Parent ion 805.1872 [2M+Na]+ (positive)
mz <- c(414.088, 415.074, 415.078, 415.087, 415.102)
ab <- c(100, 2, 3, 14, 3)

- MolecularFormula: C18H15F2N3O5
- Molecular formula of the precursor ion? C36H30F4N6NaO10+
- Instrument: Bruker timsTOF Pro 2
- Collision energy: 20 eV
- CCS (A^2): 258.2
